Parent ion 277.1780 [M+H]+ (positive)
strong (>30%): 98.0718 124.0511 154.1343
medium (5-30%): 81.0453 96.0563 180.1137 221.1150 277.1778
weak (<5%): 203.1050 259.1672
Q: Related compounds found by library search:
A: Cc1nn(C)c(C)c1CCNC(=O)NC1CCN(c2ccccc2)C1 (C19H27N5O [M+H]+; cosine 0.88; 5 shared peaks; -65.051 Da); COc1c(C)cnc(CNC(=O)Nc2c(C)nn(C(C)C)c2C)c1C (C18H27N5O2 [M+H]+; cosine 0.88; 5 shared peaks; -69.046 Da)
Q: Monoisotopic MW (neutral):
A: 276.1699
Q: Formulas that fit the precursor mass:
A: C10H21FN6O2 (-1.0 ppm), C13H20N6O (+3.1 ppm), C15H26F2S (-5.8 ppm), C18H22F2 (+6.4 ppm); 12 CHNOPSFCl formulas within 10 ppm
Q: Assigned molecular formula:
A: C13H20N6O
Q: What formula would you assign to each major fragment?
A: 221.1150 C9H13N6O+, 180.1137 C9H14N3O+, 154.1343 C8H16N3+, 124.0511 C5H6N3O+, 98.0718 C4H8N3+, 96.0563 C4H6N3+, 81.0453 C4H5N2+
Q: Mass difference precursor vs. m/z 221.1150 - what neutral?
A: C4H8
Q: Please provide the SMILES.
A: CCC(C)n1ncc(NC(=O)Nc2cc(C)n[nH]2)c1C
Q: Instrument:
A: Bruker timsTOF Pro 2
Q: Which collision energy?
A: stepped 20/40/60 eV
